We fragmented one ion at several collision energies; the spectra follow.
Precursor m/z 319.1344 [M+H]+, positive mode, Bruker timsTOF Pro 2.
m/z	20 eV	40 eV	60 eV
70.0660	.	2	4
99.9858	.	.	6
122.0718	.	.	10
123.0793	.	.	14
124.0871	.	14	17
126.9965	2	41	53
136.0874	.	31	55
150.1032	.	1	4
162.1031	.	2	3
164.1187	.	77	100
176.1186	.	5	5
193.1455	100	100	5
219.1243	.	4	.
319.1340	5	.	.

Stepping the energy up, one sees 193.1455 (C10H17N4+) lose its lead to 164.1187 (C9H14N3+).
Which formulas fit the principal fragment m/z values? 193.1455 C10H17N4+; 164.1187 C9H14N3+; 136.0874 C7H10N3+; 126.9965 C4H3N2OS+; 124.0871 C6H10N3+; 122.0718 C6H8N3+. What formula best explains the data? C14H18N6OS. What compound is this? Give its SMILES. O=C(Nc1nccs1)N1CCCC(c2nnc3n2CCC3)C1.
